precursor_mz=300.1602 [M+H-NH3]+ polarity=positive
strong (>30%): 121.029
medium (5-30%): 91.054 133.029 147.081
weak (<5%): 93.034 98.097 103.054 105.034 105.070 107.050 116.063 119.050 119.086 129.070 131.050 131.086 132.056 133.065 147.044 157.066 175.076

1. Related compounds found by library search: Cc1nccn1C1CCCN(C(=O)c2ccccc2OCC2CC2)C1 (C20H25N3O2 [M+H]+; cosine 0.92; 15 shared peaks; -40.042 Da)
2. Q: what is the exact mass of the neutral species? 316.1787
3. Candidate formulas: C18H24N2O3 (+2.5 ppm), C13H24F4N2O2 (+6.6 ppm), C13H22F2N6O (-9.0 ppm); 24 CHNOPSFCl formulas within 10 ppm
4. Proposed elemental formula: C18H24N2O3
5. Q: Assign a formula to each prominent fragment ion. 133.029 C8H5O2+; 121.029 C7H5O2+; 91.054 C7H7+
6. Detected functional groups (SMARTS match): amide, benzene ring
7. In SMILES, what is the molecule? CN(C(=O)c1ccccc1OCC1CC1)C1(C(N)=O)CCCC1
8. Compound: N-(1-carbamoylcyclopentyl)-2-(cyclopropylmethoxy)-N-methylbenzamide
9. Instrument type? Bruker timsTOF Pro 2
10. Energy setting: 40 eV
11. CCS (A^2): 167.5
